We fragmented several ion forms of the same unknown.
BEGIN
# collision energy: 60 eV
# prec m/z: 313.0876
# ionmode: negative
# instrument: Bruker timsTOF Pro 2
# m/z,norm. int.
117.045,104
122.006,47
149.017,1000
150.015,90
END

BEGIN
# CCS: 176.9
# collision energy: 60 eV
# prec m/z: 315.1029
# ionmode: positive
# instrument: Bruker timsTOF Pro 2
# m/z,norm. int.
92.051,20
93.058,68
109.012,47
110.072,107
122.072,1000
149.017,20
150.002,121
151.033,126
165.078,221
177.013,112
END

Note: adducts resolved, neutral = 314.0949 from 313.0876 as [M-H]-; 314.0956 from 315.1029 as [M+H]+.
- Give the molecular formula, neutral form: C14H14N6OS
- Main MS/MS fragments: from the [M+H]+ precursor, 177.013 C8H5N2OS+; 165.078 C7H9N4O+; 151.033 C7H7N2S+; 122.072 C6H8N3+; 110.072 C5H8N3+
- Suggested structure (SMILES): O=C(NCc1nnc2n1CCC2)Nc1nc2ccccc2s1
- Identify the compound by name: 1-(1,3-benzothiazol-2-yl)-3-({5H,6H,7H-pyrrolo[2,1-c][1,2,4]triazol-3-yl}methyl)urea
